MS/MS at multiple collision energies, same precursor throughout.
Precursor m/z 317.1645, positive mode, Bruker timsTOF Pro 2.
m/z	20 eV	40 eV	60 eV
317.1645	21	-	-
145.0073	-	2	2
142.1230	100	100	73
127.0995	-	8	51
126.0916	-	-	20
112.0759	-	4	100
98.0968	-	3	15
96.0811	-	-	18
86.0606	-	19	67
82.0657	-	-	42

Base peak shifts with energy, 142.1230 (C8H16NO+) first, then 112.0759 (C6H10NO+) at the top of the ramp.
Anyone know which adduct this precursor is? [M+H]+. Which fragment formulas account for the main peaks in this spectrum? 142.1230 C8H16NO+; 126.0916 C7H12NO+; 112.0759 C6H10NO+; 98.0968 C6H12N+; 96.0811 C6H10N+; 86.0606 C4H8NO+; 82.0657 C5H8N+. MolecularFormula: C13H24N4O3S. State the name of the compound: N,1-dimethyl-N-[2-methyl-1-(morpholin-4-yl)propan-2-yl]-1H-pyrazole-5-sulfonamide. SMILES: CN(C(C)(C)CN1CCOCC1)S(=O)(=O)c1ccnn1C.
